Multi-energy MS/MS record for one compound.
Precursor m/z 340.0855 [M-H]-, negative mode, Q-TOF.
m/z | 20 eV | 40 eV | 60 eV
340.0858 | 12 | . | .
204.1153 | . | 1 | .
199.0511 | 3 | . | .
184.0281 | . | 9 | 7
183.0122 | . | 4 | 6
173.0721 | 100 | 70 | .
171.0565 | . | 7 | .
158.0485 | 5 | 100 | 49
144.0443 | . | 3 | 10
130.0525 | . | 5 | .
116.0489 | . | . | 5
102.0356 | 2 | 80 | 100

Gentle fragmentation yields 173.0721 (C10H9N2O-) as the main ion, while stronger fragmentation makes 102.0356 (C7H4N-) the main ion.
{"fragments": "173.0721 C10H9N2O-, 102.0356 C7H4N-", "formula": "C18H16ClN3O2", "smiles": "c1(Cl)cc(NC(=O)Cc2nn(C)c(=O)c3ccccc23)ccc1C"}
